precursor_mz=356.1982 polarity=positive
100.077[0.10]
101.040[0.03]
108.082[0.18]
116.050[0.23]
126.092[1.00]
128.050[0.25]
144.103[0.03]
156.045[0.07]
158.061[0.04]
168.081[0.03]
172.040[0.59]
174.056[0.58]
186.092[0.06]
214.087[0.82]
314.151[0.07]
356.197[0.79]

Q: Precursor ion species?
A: [M+H]+
Q: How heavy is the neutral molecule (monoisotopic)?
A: 355.1896
Q: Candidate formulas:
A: C11H27FN7O3P (+3.4 ppm), C20H25N3O3 (+3.7 ppm), C14H30FN3O4S (-9.0 ppm); 42 CHNOPSFCl formulas within 10 ppm
Q: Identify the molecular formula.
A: C20H25N3O3
Q: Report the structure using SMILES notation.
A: CCCOc1nc2ccccc2cc1C(=O)N1CC(N2CCC(O)C2)C1
Q: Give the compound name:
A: (3R)-1-[1-(2-propoxyquinoline-3-carbonyl)azetidin-3-yl]pyrrolidin-3-ol
Q: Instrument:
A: Bruker timsTOF Pro 2
Q: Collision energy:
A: 20/40/60 eV combined
Q: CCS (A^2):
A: 191.2
